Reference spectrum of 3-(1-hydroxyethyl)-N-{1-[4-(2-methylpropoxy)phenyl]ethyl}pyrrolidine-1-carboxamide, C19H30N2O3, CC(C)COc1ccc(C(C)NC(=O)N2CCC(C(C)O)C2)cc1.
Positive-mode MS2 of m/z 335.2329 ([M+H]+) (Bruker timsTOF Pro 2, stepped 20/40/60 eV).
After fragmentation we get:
strong (>30%): 121.065 177.128
medium (5-30%): 142.087 98.097 103.055 159.113 77.039 93.070 91.055 185.129
weak (<5%): 335.232
